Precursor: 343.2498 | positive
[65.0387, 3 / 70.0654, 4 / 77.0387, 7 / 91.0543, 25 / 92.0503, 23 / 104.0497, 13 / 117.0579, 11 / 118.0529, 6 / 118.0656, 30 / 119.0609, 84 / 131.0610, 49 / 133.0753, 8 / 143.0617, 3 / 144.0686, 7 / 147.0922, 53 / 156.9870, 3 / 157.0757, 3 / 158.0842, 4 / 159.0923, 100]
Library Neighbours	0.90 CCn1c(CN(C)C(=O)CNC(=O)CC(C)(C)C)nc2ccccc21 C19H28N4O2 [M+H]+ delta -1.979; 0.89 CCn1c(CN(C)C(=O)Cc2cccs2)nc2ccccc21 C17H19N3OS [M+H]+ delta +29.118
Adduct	[M+H]+
Candidate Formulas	C20H30N4O (+1.6 ppm), C20H38S2 (+3.0 ppm), C15H30F4N4 (+5.4 ppm), C13H27FN10 (+6.1 ppm), C20H35FOS (+9.5 ppm); 14 CHNOPSFCl formulas within 10 ppm
Formula	C20H30N4O
Fragments	159.0923 C10H11N2+; 147.0922 C9H11N2+; 119.0609 C7H7N2+
Diagnostic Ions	77.0387 = phenyl
Smiles	CCn1c(CNC2CCN(C(=O)C(C)(C)C)CC2)nc2ccccc21
Name	1-(4-{[(1-ethyl-1H-1,3-benzodiazol-2-yl)methyl]amino}piperidin-1-yl)-2,2-dimethylpropan-1-one
Instrument	Bruker timsTOF Pro 2
Collision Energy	60 eV
Ccs	183.9
